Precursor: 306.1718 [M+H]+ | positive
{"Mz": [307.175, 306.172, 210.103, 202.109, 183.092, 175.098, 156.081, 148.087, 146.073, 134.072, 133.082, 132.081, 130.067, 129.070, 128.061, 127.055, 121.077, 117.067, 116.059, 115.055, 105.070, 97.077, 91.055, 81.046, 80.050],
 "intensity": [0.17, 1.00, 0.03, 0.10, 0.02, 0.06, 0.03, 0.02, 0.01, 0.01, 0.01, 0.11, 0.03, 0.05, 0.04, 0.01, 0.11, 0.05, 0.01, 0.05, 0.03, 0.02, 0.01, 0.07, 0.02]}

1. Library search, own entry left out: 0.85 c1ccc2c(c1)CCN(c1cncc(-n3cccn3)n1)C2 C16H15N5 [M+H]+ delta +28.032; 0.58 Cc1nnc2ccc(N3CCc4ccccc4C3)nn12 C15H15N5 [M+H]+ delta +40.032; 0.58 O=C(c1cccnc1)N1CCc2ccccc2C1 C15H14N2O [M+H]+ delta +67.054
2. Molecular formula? C18H19N5
3. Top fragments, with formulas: 202.109 C10H12N5+, 175.098 C9H11N4+, 132.081 C9H10N+, 115.055 C9H7+, 81.046 C4H5N2+
4. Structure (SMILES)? Cc1cc(C)n(-c2cncc(N3CCc4ccccc4C3)n2)n1
5. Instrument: Bruker timsTOF Pro 2
6. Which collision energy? 20/40/60 eV combined
7. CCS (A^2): 177.1
